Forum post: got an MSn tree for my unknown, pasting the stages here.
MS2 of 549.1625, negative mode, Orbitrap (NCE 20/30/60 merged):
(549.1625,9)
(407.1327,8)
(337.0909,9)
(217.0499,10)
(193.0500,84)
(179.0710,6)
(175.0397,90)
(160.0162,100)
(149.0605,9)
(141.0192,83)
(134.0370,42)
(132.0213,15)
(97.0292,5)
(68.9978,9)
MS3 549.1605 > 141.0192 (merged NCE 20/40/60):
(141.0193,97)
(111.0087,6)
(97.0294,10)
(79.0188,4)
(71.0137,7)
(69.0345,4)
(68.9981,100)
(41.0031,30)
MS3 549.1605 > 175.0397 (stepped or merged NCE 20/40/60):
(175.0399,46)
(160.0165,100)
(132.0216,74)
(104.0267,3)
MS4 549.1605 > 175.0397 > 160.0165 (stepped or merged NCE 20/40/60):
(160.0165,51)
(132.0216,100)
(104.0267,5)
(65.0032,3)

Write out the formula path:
C26H29O13- -(C20H24O9)-> C6H5O4-
C26H29O13- -(C16H22O10)-> C10H7O3- -(CH3)-> C9H4O3-
adduct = [M-H]-
formula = C26H30O13
class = Cinnamic acids and derivatives / Hydroxycinnamic acids and derivatives
smiles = C=CC1C(OC2OC(CO)C(O)C(OC(=O)C=Cc3ccc(O)c(OC)c3)C2O)OC=C2C(=O)OCCC21O
